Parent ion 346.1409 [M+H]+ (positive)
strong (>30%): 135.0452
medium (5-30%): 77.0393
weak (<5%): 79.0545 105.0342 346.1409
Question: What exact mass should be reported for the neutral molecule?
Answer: 345.1325
Question: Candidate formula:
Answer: C17H19N3O5
Question: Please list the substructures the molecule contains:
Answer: ester, amide, methoxy, benzene ring, pyrazole
Question: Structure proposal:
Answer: COC(=O)c1c(C)nn(CC(=O)NCc2ccc3c(c2)OCO3)c1C
Question: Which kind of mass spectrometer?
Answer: Bruker timsTOF Pro 2
Question: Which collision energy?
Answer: stepped 20/40/60 eV
